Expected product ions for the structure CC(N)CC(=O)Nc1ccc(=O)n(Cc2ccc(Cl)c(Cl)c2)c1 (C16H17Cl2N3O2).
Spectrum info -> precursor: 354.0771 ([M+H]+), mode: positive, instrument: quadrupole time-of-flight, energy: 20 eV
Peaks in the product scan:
111.055 3 C5H7N2O+
153.066 6 C7H9N2O2+
158.977 28 C7H5Cl2+
202.019 9
269.024 23 C12H11Cl2N2O+
293.023 3 C14H11Cl2N2O+
311.035 100 C14H13Cl2N2O2+
354.077 35 C16H18Cl2N3O2+
CCS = 181.3
